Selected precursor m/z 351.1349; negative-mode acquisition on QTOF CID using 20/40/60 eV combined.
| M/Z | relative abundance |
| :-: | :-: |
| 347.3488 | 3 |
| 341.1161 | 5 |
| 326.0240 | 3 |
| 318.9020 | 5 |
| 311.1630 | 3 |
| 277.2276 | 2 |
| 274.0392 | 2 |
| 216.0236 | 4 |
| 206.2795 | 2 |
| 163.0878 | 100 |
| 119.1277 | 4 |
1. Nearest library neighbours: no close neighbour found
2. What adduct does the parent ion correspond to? [M-H]-
3. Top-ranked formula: C20H20N2O4
4. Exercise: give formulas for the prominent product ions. 163.0878 C9H11N2O-
5. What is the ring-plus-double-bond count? 12
6. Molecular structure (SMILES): CCCN(C(=O)c1cccc(C(=O)O)n1)C(C)c1cc2ccccc2o1
